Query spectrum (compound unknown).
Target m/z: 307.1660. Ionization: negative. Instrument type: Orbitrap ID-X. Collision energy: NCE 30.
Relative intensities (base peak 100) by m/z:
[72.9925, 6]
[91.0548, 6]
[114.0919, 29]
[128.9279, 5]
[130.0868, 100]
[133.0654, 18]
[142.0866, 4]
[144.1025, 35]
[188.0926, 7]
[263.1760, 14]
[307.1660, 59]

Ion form [M-H]-; neutral M computed as 307.1660 + 1.0073 = 308.1733.
For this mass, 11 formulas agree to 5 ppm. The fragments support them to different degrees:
C16H24N2O4 -1.1 ppm, 98%
C11H25ClN6O2 +1.7 ppm, 82%
C9H24N8O2S -3.3 ppm, 87%
C13H25FN2O5 -4.8 ppm, 87%
Looks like C16H24N2O4 is the answer: fragments fit, -1.1 ppm, RDBE 6.
Major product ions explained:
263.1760 C15H23N2O2-, loss of carbon dioxide (CO2)
144.1025 C7H14NO2-, loss of C9H9NO2
133.0654 C9H9O-, loss of C7H14N2O3
130.0868 C6H12NO2-, loss of C10H11NO2
114.0919 C6H12NO-, loss of C10H11NO3
Verdict: Bestatin, formula C16H24N2O4, SMILES O=C(NC(CC(C)C)C(=O)O)C(O)C(N)Cc1ccccc1.
Pathway, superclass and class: Amino acids and Peptides > Small peptides
Natural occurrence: Streptomyces olivoreticuli, Streptomyces abikoensis
